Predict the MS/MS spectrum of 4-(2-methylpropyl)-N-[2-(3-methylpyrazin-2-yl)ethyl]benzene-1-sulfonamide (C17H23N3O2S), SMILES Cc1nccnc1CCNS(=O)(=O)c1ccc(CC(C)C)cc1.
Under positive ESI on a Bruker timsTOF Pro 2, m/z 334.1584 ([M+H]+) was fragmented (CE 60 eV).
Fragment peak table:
> 30 %:
91.055
5–30 %:
77.039	79.055	93.046	103.055	105.071	107.061	108.069	109.077	115.055	117.070	121.076	134.072
≤ 5 %:
65.040	93.071	106.053	118.078	131.086	133.101	139.022
Collision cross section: 185.1
